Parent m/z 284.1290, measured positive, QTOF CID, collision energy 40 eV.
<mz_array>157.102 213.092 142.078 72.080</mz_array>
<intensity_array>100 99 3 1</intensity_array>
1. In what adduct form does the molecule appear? [M+H-H2O]+
2. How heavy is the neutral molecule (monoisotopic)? 301.1314
3. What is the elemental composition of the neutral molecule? C17H19NO4
4. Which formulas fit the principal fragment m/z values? 213.092 C14H13O2+; 157.102 C12H13+
5. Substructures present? carboxylic acid, amide, benzene ring, furan
6. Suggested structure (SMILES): CC(C)c1cccc(-c2ccc(C(=O)NCCC(=O)O)o2)c1
